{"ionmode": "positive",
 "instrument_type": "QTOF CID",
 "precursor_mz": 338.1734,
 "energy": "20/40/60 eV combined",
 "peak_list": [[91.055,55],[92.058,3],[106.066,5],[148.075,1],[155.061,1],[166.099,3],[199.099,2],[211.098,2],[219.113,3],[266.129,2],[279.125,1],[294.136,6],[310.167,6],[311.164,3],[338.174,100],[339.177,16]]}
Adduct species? [M+H]+
Empirical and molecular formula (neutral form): C17H19N7O
Which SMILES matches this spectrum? CN1CC(CNc2ncnc3c2nnn3Cc2ccccc2)CC1=O
